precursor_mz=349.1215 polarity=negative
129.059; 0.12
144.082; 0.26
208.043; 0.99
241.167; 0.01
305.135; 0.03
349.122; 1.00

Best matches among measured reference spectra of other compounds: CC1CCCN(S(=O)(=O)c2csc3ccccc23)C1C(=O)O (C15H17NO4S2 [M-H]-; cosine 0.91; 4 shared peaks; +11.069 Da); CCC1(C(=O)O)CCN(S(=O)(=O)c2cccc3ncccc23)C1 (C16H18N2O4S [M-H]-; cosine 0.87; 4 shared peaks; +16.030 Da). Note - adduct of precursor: [M-H]-. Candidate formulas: C17H22N2O4S (-3.6 ppm), C15H16F2N6O2 (-4.3 ppm), C11H20FN6O4P (+5.7 ppm), C14H23FN2O5S (-6.8 ppm); 82 CHNOPSFCl formulas within 10 ppm. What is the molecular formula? C17H22N2O4S. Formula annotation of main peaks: 208.043 C10H10NO2S-, 144.082 C10H10N-, 129.059 C9H7N-. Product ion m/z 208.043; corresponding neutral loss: C7H11NO2. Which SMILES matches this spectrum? Cc1c(S(=O)(=O)N2CCCC(C)C2C(=O)O)c2ccccc2n1C. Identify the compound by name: 1-[(1,2-dimethyl-1H-indol-3-yl)sulfonyl]-3-methylpiperidine-2-carboxylic acid. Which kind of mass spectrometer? Bruker timsTOF Pro 2. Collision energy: 20/40/60 eV combined. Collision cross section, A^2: 185.1.
